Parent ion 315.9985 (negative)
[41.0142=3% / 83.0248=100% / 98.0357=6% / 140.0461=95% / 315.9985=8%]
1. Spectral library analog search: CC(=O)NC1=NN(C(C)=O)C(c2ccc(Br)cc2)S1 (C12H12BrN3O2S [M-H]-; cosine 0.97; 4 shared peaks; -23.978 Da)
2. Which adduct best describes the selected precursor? [M-H]-
3. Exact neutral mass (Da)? 317.0059
4. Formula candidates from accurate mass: C11H12ClN3O2S2 (-0.5 ppm), C9H6ClF2N7S (-1.3 ppm), C15H6F2NO3P (+1.4 ppm), C19H8ClNS (-2.6 ppm), C7H10F2N3O5PS (+3.4 ppm); 42 CHNOPSFCl formulas within 5 ppm
5. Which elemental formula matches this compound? C11H12ClN3O2S2
6. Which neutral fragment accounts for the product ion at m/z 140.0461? C6H5ClS2
7. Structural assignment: CC(=O)N1N=C(NC(C)=O)SC1(C)c1ccc(Cl)s1
8. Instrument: Orbitrap ID-X
9. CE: NCE 20/30/60 merged
